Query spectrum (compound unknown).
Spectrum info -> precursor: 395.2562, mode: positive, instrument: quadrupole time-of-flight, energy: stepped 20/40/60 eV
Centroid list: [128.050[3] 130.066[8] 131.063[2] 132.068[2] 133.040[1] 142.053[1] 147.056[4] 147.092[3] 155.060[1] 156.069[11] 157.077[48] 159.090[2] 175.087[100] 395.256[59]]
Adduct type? [M+H]+
Molecule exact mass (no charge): 394.2481
What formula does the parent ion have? C22H31N6O+
Fragment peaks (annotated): 175.087 C10H11N2O+; 157.077 C10H9N2+; 156.069 C10H8N2+; 147.056 C8H7N2O+; 130.066 C9H8N+
m/z 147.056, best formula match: C8H7N2O+
Interpret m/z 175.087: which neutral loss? C12H20N4
So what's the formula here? C22H30N6O
Write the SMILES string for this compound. Cc1cc(N2CCN(C(=O)c3cccnc3N3CCCC3)CC2)nc(C(C)C)n1
